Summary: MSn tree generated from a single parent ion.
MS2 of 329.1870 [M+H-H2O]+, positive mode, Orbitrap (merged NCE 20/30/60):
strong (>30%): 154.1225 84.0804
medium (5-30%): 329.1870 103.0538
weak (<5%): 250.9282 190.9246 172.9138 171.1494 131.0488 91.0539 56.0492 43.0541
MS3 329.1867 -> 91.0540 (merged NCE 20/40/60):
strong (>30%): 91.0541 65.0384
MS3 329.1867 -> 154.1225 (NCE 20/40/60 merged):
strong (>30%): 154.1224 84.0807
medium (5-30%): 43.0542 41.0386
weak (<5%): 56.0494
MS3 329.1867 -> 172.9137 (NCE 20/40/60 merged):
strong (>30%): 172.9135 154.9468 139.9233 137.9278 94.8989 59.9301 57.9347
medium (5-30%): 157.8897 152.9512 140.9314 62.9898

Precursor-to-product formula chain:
C19H25N2O3+ -(C12H18N2O3)-> C7H7+
C19H25N2O3+ -(C10H9NO2)-> C9H16NO+
Question: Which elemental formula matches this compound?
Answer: C19H26N2O4
Question: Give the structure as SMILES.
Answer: CC(C)C(=O)NC1CCCN(C(=O)CCc2ccccc2C(=O)O)C1
